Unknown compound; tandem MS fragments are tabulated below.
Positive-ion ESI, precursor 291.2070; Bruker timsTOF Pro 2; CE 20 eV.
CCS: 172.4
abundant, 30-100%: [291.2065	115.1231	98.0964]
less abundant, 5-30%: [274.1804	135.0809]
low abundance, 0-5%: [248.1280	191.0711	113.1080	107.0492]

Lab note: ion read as [M+H]+, so M = 291.2070 - 1.0073 = 290.1997 Da.
formula_candidates=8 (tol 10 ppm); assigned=C17H26N2O2; error=+1.0 ppm; rdbe=6
Can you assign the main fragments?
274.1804 C17H24NO2+, loss of ammonia (H3N)
135.0809 C9H11O+, loss of C8H16N2O
115.1231 C6H15N2+, loss of C11H12O2
98.0964 C6H12N+, loss of C11H15NO2
Structural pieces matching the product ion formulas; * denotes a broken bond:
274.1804 *C1CCN(C(=O)CCc2ccc(OCC)cc2)C(C)C1
135.0809 *Cc1ccc(OCC)cc1
115.1231 *N1CCC(N)CC1C
The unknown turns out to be 1-(4-amino-2-methylpiperidin-1-yl)-3-(4-ethoxyphenyl)propan-1-one; its formula is C17H26N2O2 and its SMILES is CCOc1ccc(CCC(=O)N2CCC(N)CC2C)cc1.
